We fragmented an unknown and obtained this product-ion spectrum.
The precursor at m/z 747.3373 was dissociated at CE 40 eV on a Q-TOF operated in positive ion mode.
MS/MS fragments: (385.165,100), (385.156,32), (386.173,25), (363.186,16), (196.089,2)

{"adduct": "[2M+Na]+", "precursor_ion": "C42H44N8NaO4+", "formula": "C21H22N4O2", "rdbe": "13", "name": "(2S,3S)-N-[(5-methylpyridin-3-yl)methyl]-2-(1-phenyl-1H-pyrazol-4-yl)oxolane-3-carboxamide", "smiles": "Cc1cncc(CNC(=O)C2CCOC2c2cnn(-c3ccccc3)c2)c1"}
